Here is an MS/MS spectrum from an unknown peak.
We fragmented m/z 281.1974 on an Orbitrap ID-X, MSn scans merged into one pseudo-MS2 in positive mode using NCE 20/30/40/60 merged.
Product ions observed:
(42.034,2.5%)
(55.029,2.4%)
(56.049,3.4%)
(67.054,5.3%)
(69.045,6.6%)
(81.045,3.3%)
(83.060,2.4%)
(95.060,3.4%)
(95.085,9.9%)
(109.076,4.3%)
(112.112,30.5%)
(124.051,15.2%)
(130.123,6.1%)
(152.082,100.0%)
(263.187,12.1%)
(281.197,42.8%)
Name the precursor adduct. [M+H]+
Chemical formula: C14H24N4O2
Inferred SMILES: CCc1nn(C)cc1NC(=O)NCC1(O)CCCCC1
Best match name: 3-(3-ethyl-1-methyl-1H-pyrazol-4-yl)-1-[(1-hydroxycyclohexyl)methyl]urea
